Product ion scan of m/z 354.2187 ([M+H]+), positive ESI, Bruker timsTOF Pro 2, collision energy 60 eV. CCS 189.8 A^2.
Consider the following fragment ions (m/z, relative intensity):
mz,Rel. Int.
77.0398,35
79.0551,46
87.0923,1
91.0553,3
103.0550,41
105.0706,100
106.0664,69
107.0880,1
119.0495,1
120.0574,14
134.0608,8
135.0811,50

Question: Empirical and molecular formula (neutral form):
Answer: C21H27N3O2
Question: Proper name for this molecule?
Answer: 1-(2-cyclopropyl-1H-pyrrole-3-carbonyl)-4-[1-(2-methoxyphenyl)ethyl]piperazine
Question: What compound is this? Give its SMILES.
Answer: COc1ccccc1C(C)N1CCN(C(=O)c2cc[nH]c2C2CC2)CC1
